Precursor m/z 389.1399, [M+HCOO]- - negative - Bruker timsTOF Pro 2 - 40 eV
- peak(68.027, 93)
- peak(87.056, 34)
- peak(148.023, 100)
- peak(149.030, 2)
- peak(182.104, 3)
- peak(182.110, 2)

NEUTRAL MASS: 344.1419
FORMULA: C16H20N6OS
SMILES: CN(CCn1cnnc1)CC(=O)NCCc1nc2ccccc2s1
